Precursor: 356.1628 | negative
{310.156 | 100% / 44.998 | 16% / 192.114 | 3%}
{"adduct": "[M+HCOO]-", "formula": "C18H21N3O2", "fragments": "310.156 C18H20N3O2-", "neutral_losses": "CH2O2 (formic acid from the adduct) to 310.156", "smiles": "Cc1ccc(C(=O)NCCCNC(=O)Cc2ccccc2)cn1", "instrument": "Orbitrap ID-X", "collision_energy": "NCE 15"}
